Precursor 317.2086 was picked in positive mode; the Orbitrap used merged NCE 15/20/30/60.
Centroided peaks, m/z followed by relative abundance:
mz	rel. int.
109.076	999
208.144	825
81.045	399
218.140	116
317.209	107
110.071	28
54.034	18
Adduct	[M+H]+
Formula	C16H24N6O
Groups	methoxy, tertiary amine, pyrrolidine, pyrazole
Smiles	CCn1cc(CN2CC(OC)CC2c2nnc3n2CCC3)cn1
